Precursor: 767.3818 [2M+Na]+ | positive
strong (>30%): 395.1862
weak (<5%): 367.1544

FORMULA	C20H25FN4O2
SMILES	O=C(NCCCn1nc2n(c1=O)CCCC2)C1(c2ccc(F)cc2)CCC1
INSTRUMENT	Bruker timsTOF Pro 2
COLLISION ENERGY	20/40/60 eV combined
CCS	276.0
